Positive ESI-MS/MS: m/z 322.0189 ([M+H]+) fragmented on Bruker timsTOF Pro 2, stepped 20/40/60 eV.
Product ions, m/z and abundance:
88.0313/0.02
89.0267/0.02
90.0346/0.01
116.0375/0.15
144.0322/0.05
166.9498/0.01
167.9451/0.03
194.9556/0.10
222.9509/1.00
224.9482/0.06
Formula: C13H12BrN3O2
Smiles: O=C(NC1C2COCC21)c1cnn2cccc(Br)c12
